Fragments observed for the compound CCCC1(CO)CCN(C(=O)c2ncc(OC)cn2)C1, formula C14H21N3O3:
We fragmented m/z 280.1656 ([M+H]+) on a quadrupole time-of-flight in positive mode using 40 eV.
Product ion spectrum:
[82.0298]=6 = C4H4NO+,[109.0401]=100 = C5H5N2O+,[126.1283]=4 = C8H16N+,[127.0505]=5,
[137.0352]=28 = C6H5N2O2+,[280.1667]=2 = C14H22N3O3+
